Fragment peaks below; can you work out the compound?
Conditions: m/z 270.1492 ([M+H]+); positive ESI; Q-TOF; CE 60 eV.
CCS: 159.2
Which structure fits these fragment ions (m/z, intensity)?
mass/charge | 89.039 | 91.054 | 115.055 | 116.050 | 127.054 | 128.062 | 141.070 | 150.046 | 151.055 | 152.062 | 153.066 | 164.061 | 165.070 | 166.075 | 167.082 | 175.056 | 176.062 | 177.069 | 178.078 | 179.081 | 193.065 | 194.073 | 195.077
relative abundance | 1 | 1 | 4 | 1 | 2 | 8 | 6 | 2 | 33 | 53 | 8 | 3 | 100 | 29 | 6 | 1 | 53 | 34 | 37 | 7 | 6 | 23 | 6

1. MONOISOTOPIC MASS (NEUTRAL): 269.1416
2. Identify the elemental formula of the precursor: C17H20NO2+
3. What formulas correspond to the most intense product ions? 194.073 C14H10O+; 193.065 C14H9O+; 178.078 C14H10+; 177.069 C14H9+; 176.062 C14H8+; 165.070 C13H9+
4. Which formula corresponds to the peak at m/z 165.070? C13H9+
5. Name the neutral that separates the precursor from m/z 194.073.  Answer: C3H10NO
6. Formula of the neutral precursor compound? C17H19NO2
7. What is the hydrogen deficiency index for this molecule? 9
8. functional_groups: amide, alcohol, benzene ring
9. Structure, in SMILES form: CC(O)CNC(=O)c1ccccc1Cc1ccccc1
